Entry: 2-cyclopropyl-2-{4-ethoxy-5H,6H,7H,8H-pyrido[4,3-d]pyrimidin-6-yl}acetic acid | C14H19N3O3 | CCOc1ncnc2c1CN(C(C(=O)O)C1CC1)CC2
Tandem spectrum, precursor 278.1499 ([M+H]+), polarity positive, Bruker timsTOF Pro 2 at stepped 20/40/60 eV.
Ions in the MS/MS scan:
68.050; 8 [C4H6N+] / 81.034; 4 [C5H5O+] / 95.061; 5 [C5H7N2+] / 96.045; 18 [C5H6NO+] / 99.044; 7 [C5H7O2+] / 123.056; 100 [C6H7N2O+] / 128.071; 11 [C6H10NO2+] / 151.087; 98 [C8H11N2O+] / 180.114; 26 [C9H14N3O+] / 232.145; 15 [C13H18N3O+] / 249.124; 9 [C13H17N2O3+] / 278.151; 87 [C14H20N3O3+]
Ion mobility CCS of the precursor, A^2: 164.8
